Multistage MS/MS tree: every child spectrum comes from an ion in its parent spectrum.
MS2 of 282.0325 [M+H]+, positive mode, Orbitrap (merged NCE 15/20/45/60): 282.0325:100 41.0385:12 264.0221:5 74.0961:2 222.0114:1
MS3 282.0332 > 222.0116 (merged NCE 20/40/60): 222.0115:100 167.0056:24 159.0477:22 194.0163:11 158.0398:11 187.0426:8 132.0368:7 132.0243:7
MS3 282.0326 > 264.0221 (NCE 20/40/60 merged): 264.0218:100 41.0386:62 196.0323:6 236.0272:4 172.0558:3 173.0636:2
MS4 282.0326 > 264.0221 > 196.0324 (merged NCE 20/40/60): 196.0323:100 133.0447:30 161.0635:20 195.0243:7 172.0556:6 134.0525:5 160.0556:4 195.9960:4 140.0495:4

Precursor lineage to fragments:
C13H10ClFNO3+ -(C2H4O2)-> C11H6ClFNO+
C13H10ClFNO3+ -(H2O)-> C13H8ClFNO2+ -(C3O2)-> C10H8ClFN+
formula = C13H9ClFNO3
smiles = O=C(O)c1cn(C2CC2)c2cc(Cl)c(F)cc2c1=O
